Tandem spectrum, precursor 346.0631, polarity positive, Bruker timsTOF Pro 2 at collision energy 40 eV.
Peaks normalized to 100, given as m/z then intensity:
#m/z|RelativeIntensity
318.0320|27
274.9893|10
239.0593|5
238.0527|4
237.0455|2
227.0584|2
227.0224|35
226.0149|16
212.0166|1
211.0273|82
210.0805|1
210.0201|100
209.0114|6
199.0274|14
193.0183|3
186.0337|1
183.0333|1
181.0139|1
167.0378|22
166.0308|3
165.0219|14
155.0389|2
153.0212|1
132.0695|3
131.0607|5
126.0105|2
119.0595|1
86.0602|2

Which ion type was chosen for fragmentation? [M+H]+. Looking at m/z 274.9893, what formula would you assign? C9H8ClN2O4S+. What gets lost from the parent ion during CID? C2H4 (ethylene) to 318.0320. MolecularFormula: C13H16ClN3O4S. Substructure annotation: ester, sulfonamide, pyridine, aryl chloride. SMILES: CCOC(=O)c1c(Cl)c2ncc(S(=O)(=O)N(C)C)cc2n1C. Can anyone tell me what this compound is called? ethyl 3-chloro-6-(dimethylsulfamoyl)-1-methyl-1H-pyrrolo[3,2-b]pyridine-2-carboxylate.
